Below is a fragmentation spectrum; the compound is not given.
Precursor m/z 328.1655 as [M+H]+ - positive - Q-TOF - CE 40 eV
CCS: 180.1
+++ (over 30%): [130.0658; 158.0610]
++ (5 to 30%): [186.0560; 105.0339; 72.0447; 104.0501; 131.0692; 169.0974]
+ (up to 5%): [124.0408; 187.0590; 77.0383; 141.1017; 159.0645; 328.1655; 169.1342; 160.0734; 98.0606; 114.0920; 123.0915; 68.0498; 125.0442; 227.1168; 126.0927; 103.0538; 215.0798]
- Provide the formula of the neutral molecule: C18H21N3O3
- What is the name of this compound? N,N-dimethyl-1-(4-methyl-2-phenyl-1,3-oxazole-5-carbonyl)pyrrolidine-3-carboxamide
- Putative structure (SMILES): N1(C(=O)c2oc(-c3ccccc3)nc2C)CCC(C(=O)N(C)C)C1
